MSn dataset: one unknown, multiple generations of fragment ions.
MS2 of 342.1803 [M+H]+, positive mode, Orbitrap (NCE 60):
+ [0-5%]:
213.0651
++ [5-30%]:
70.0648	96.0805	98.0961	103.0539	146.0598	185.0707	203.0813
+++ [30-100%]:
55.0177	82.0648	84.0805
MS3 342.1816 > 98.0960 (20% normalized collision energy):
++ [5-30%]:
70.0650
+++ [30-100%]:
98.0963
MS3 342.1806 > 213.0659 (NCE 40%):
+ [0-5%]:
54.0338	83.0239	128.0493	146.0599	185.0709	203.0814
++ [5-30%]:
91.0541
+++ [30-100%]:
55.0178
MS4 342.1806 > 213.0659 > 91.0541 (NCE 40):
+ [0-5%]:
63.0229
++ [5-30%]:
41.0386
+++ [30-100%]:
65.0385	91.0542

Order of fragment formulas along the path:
C19H24N3O3+ -(C13H12N2O3)-> C6H12N+
C19H24N3O3+ -(C7H15NO)-> C12H9N2O2+
Chemical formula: C19H23N3O3. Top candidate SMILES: CCOC1CCCN(C(=O)Cn2cnc(-c3ccccc3)cc2=O)C1.
